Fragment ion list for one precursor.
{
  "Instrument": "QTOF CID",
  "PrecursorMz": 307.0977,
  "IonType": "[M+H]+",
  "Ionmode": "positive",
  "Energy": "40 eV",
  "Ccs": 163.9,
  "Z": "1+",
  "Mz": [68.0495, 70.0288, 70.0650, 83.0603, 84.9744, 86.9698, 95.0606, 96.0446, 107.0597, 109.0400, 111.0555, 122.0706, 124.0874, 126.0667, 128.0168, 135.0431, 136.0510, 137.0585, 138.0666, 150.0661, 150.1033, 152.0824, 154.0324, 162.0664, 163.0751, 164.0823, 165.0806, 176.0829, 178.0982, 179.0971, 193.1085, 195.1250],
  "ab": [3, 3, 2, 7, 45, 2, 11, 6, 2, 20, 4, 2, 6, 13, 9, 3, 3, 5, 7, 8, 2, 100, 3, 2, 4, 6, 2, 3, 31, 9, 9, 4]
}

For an [M+H]+ ion, the uncharged species has mass 307.0977 - 1.0073 = 306.0904 Da.
Accurate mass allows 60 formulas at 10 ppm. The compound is C12H14N6O2S (+1.7 ppm, 9 rings plus double bonds).
My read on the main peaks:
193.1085 C9H13N4O+, loss of C3H2N2OS
178.0982 C9H12N3O+, loss of C3H3N3OS
152.0824 C7H10N3O+, loss of C5H5N3OS
150.0661 C7H8N3O+, loss of C5H7N3OS
126.0667 C5H8N3O+, loss of C7H7N3OS
109.0400 C5H5N2O+, loss of C7H10N4OS
95.0606 C5H7N2+, loss of C7H8N4O2S
Assign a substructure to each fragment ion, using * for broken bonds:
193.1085 *N1CCN(c2nccc(OC)n2)CC1
178.0982 *CCN(CC*)c1nccc(OC)n1
126.0667 *N(*)c1nccc(OC)n1
109.0400 *c1nccc(OC)n1
Identity: 4-methoxy-2-[4-(1,2,3-thiadiazole-4-carbonyl)piperazin-1-yl]pyrimidine, C12H14N6O2S, structure O(C)c1ccnc(N2CCN(C(=O)c3csnn3)CC2)n1.
